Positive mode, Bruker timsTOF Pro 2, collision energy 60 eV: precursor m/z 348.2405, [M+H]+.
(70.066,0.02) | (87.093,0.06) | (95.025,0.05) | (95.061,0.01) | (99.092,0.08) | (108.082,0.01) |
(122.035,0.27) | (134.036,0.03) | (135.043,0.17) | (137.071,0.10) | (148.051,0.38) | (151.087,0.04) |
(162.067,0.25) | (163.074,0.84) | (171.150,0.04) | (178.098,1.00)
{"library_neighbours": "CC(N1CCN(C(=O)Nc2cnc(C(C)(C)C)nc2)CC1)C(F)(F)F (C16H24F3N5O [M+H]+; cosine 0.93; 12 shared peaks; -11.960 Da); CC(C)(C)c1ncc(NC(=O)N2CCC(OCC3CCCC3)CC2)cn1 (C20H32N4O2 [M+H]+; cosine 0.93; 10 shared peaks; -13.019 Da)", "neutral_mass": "347.2321", "candidate_formulas": "C18H29N5O2 (+3.2 ppm), C13H30ClN9 (+5.6 ppm), C13H29F4N5O (+6.9 ppm), C13H27F2N9 (-7.3 ppm), C15H30F5N3 (-8.0 ppm); 12 CHNOPSFCl formulas within 10 ppm", "formula": "C18H29N5O2", "fragments": "178.098 C9H12N3O+, 162.067 C8H8N3O+, 151.087 C8H11N2O+, 148.051 C7H6N3O+, 137.071 C7H9N2O+, 122.035 C5H4N3O+, 99.092 C5H11N2+, 87.093 C4H11N2+", "groups": "tertiary amine; urea; piperazine; pyrimidine", "smiles": "C1CC(N2CCN(C(=O)Nc3cnc(C(C)(C)C)nc3)CC2)CCO1", "name": "N-(2-tert-butylpyrimidin-5-yl)-4-(oxan-4-yl)piperazine-1-carboxamide"}
